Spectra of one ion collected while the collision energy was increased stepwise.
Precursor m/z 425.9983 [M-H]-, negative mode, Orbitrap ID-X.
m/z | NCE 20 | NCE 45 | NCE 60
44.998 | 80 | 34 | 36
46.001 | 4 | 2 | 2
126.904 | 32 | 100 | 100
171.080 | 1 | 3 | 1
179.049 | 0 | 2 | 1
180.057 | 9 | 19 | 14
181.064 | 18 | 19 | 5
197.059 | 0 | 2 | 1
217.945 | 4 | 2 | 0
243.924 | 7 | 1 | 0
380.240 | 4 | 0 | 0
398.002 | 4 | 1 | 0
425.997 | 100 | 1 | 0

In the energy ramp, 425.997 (C20H13INO2-) starts as the base peak and 126.904 (I-) ends as it.
Empirical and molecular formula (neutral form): C20H14INO2. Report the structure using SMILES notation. c1cccc(C2(O)c3ccccc3C(=O)N2c2ccc(I)cc2)c1.
